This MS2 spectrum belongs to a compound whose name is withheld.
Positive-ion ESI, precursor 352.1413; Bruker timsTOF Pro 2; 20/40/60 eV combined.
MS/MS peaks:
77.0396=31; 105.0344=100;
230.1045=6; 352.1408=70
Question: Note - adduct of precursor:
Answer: [M+H]+
Question: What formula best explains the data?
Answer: C18H17N5O3
Question: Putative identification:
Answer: 4-[(1-benzoylpyrrolidin-3-yl)methyl]-3-(pyrimidin-2-yl)-4,5-dihydro-1,2,4-oxadiazol-5-one
Question: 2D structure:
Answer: O=C(c1ccccc1)N1CCC(Cn2c(-c3ncccn3)noc2=O)C1
